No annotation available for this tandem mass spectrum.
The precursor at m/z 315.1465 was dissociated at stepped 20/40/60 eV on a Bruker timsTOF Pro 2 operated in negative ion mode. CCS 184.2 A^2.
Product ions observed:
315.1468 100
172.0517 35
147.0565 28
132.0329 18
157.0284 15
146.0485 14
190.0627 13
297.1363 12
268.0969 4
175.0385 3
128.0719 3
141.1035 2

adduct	[M-H]-
formula	C16H20N4O3
rdbe	9
smiles	CNC(=O)C1(NC(=O)c2ccc3[nH]c(=O)n(C)c3c2)CCCC1
